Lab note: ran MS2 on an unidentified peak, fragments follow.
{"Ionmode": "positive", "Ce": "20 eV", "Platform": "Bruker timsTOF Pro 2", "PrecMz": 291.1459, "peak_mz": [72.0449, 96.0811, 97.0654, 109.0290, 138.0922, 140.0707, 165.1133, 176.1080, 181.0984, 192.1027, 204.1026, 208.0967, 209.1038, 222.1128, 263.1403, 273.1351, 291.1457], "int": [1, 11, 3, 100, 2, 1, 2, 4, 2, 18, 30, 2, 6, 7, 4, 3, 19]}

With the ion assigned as [M+H]+, the free molecule has mass 291.1459 - 1.0073 = 290.1386.
Mass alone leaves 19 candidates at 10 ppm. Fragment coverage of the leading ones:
C11H19FN4O4 -1.4 ppm, 87%
C14H18N4O3 +2.5 ppm, 100%
C9H19ClN8O +5.5 ppm, 100%
C8H19N8O2P +6.1 ppm, 100%
C9H16F2N8O -10.0 ppm, 93%
Fragment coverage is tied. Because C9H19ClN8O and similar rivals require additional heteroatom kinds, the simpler C14H18N4O3 is chosen (+2.5 ppm; RDBE 8).
Main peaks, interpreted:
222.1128 C12H16NO3+, loss of C2H3N3
204.1026 C12H14NO2+, loss of C2H5N3O
192.1027 C11H14NO2+, loss of C3H5N3O
109.0290 C6H5O2+, loss of C8H14N4O
96.0811 C6H10N+, loss of C8H9N3O3
Candidate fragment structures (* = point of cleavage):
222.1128 *CC1(O)CCCN(C(=O)c2occc2C)C1
204.1026 *CC1(*)CCCN(C(=O)c2occc2C)C1
192.1027 *C1(*)CCCN(C(=O)c2occc2C)C1
109.0290 *C(=O)c1occc1C
Output: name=1-(3-methylfuran-2-carbonyl)-3-[(1H-1,2,3-triazol-1-yl)methyl]piperidin-3-ol; formula=C14H18N4O3; smiles=Cc1ccoc1C(=O)N1CCCC(O)(Cn2ccnn2)C1
